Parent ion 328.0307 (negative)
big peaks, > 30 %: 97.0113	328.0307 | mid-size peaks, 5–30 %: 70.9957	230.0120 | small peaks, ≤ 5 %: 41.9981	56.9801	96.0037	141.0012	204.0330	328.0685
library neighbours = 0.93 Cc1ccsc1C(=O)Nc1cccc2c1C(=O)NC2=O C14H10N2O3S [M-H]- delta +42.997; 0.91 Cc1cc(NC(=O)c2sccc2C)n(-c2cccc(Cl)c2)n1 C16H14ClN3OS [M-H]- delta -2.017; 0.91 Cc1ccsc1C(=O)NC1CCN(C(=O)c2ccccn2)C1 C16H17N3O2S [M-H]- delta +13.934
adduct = [M-H]-
candidate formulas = C13H10ClF2N3O3 (+0.3 ppm), C14H8FN5O2S (-0.9 ppm), C16H12ClN3OS (-3.0 ppm); 45 CHNOPSFCl formulas within 5 ppm
formula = C16H12ClN3OS
precursor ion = C16H11ClN3OS-
fragments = 230.0120 C11H5ClN3O-; 204.0330 C10H7ClN3-; 97.0113 C5H5S-
diagnostic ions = 41.9981 = cyanate
smiles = Cc1ccsc1C(=O)Nc1cnc(-c2ccc(Cl)cc2)nc1
instrument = Orbitrap ID-X
collision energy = merged NCE 20/45/60
